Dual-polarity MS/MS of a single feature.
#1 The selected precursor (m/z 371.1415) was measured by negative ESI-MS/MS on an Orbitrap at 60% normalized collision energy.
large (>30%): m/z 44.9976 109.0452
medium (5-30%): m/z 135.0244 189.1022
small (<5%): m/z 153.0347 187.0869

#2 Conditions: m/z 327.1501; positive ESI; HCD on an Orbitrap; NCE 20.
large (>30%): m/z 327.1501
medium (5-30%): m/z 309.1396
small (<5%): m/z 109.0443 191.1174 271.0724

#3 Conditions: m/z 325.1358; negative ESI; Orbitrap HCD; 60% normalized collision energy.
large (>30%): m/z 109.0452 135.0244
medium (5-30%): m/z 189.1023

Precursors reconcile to 326.1433 from 371.1415 as [M+HCOO]-; 326.1428 from 327.1501 as [M+H]+; 326.1431 from 325.1358 as [M-H]-.
Deduce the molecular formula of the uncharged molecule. C19H19FN2O2. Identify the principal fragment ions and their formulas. from the [M+H]+ precursor, 309.1396 C19H18FN2O+; 191.1174 C11H15N2O+; 109.0443 C7H6F+. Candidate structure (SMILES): Cc1ccc(NC(=O)Cc2ccc(F)cc2)cc1N1CCCC1=O.
